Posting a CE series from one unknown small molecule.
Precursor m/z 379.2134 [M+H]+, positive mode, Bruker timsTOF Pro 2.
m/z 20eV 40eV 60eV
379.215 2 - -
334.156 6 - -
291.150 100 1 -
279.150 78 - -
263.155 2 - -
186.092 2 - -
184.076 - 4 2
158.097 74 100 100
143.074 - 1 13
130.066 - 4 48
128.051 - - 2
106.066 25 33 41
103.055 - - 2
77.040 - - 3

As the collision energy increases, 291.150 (C19H19N2O+) gives way to 158.097 (C11H12N+) as the dominant ion.
- MS2 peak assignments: 291.150 C19H19N2O+, 279.150 C18H19N2O+, 158.097 C11H12N+, 143.074 C10H9N+, 130.066 C9H8N+, 106.066 C7H8N+
- Molecular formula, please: C22H26N4O2
- Translate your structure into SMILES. CCNC(=O)NCc1ccc(NC(=O)Cc2cn(CC)c3ccccc23)cc1
